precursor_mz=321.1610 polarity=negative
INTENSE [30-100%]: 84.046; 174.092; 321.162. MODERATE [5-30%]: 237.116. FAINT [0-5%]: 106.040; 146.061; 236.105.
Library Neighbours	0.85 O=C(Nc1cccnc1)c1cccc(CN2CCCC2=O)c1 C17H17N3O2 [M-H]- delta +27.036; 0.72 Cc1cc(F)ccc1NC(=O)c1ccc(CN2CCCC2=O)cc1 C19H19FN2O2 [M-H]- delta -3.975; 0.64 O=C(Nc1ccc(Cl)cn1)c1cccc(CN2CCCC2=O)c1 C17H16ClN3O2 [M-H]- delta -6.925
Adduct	[M-H]-
Formula	C20H22N2O2
Precursor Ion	C20H21N2O2-
Fragments	237.116 C16H15NO-, 174.092 C11H12NO-, 84.046 C4H6NO-
Name	N-(3-ethylphenyl)-4-[(2-oxopyrrolidin-1-yl)methyl]benzamide
Smiles	CCc1cccc(NC(=O)c2ccc(CN3CCCC3=O)cc2)c1
Instrument	Bruker timsTOF Pro 2
Collision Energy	40 eV
Ccs	192.9
